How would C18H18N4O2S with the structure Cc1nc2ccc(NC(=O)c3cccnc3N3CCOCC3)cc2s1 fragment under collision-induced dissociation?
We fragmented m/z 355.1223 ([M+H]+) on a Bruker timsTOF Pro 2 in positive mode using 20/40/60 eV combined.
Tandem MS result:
78.0344,0.05 [C5H4N+]
92.0502,0.13
116.0500,0.04 [C8H6N+]
117.0549,0.06
118.0584,0.07
119.0611,0.05 [C7H7N2+]
121.0766,0.04 [C7H9N2+]
133.0764,0.18 [C8H9N2+]
145.0765,0.32 [C9H9N2+]
147.0559,0.04 [C8H7N2O+]
161.0714,0.75 [C9H9N2O+]
163.0873,0.03 [C9H11N2O+]
165.0485,0.04 [C8H9N2S+]
191.0278,0.14 [C9H7N2OS+]
191.0823,1.00 [C10H11N2O2+]
355.1229,0.47 [C18H19N4O2S+]
Ion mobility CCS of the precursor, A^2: 188.8
